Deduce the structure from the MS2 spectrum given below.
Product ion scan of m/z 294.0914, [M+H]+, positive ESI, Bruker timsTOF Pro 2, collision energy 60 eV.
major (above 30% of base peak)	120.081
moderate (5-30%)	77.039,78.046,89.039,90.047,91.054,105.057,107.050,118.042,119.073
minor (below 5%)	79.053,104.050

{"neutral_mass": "293.0834", "diagnostic_ions": "91.054 = benzyl/tropylium, 77.039 = phenyl", "formula": "C13H15N3O3S", "rdbe": "8", "smiles": "CNC(=O)c1ccc(Cn2ccnc2S(C)(=O)=O)cc1"}
